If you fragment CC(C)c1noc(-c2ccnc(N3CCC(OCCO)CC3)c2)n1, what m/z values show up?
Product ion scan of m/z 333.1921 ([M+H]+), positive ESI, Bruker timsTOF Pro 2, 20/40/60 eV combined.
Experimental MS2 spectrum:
# m/e | I | assignment
78.035 | 4 | C5H4N+
105.046 | 4 | C6H5N2+
106.053 | 7 | C6H6N2+
131.061 | 6 | C8H7N2+
132.068 | 8 | 
133.040 | 22 | 
146.036 | 5 | C7H4N3O+
159.057 | 3 | C9H7N2O+
159.092 | 2 | C10H11N2+
160.100 | 5 | C10H12N2+
175.062 | 68 | C8H7N4O+
201.078 | 18 | C10H9N4O+
217.109 | 17 | C11H13N4O+
229.109 | 42 | C12H13N4O+
271.156 | 51 | C15H19N4O+
333.194 | 100 | C17H25N4O3+
Collision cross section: 184.9
